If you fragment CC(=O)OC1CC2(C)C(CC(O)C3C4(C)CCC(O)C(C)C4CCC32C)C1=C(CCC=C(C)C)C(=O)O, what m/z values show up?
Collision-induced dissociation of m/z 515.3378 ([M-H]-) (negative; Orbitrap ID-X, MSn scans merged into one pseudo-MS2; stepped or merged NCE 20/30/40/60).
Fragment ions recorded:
ms2 = [(221.154,100),(59.013,29),(393.315,21),(455.315,16),(515.336,14),(189.164,6),(219.138,6),(473.326,6),(185.097,5),(471.346,5),(205.123,5),(109.066,4),(173.097,3),(204.115,3),(157.102,2)]
